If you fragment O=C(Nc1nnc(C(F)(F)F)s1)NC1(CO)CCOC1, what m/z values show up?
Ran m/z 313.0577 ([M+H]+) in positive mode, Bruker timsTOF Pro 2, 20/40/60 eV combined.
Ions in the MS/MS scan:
m/z,相対強度,帰属
85.9700,3,
91.0105,7,
101.0600,3,C5H9O2+
111.0168,5,
118.0865,17,C5H12NO2+
149.9934,7,
169.9998,100,
175.9732,2,
195.9791,14,C4HF3N3OS+
313.0587,5,C9H12F3N4O3S+
Collision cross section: 161.6
